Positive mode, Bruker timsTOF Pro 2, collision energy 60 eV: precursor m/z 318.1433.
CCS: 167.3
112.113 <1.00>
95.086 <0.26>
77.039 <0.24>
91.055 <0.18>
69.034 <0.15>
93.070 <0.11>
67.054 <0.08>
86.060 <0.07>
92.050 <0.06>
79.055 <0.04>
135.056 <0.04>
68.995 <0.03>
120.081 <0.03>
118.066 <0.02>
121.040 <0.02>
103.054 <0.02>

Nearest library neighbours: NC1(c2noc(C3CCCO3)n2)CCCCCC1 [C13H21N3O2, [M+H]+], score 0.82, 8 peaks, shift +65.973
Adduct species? [M+H]+
Uncharged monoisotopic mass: 317.1351
Formulas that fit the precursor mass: C9H16FN9O3 (0.0 ppm), C14H18F3N3O2 (+2.9 ppm), C12H15N9O2 (+3.6 ppm), C14H21F2N3OS (-4.2 ppm); 39 CHNOPSFCl formulas within 10 ppm
Identify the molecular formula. C14H18F3N3O2
What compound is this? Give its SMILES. O=C(NC1(c2noc(C(F)(F)F)n2)CCCCCC1)C1CC1
